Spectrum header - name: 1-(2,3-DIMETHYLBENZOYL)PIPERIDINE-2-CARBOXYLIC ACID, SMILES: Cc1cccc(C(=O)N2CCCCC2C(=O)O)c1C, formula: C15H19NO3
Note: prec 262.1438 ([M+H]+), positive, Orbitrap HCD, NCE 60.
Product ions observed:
77.038:3 79.054:17 95.049:4 103.054:10 105.070:100 123.080:10 133.064:35
